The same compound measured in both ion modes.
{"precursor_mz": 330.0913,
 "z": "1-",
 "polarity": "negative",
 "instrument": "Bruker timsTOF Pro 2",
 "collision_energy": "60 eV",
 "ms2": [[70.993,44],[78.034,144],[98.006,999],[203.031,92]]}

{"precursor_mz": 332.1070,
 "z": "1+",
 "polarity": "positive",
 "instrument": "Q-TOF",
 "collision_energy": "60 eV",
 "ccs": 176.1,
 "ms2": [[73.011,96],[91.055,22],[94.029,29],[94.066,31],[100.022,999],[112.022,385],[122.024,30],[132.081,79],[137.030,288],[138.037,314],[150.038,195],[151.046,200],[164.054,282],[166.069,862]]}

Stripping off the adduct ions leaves 331.0986 from 330.0913 as [M-H]-, 331.0997 from 332.1070 as [M+H]+.
Q: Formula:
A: C16H17N3O3S
Q: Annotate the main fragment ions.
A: from the [M-H]- precursor, 98.006 C4H4NS-; 78.034 C5H4N-
Q: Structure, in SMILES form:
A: Cc1csc(C2(NC(=O)c3cccc(C(=O)O)n3)CCCC2)n1
